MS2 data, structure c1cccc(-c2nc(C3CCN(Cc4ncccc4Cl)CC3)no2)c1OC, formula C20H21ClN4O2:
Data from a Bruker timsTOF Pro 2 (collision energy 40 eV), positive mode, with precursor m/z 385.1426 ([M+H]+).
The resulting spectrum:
over 30%: [135.044]
5 to 30%: [108.068 [C6H8N2+] 207.069 [C11H12ClN2+] 229.099 272.140 [C15H18N3O2+]]
up to 5%: [77.039 [C6H5+] 80.050 [C5H6N+] 96.081 [C6H10N+] 107.061 [C6H7N2+] 126.011 [C6H5ClN+] 155.038 [C7H8ClN2+] 228.114 230.096 234.080 385.143 [C20H22ClN4O2+]]
CCS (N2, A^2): 191.2
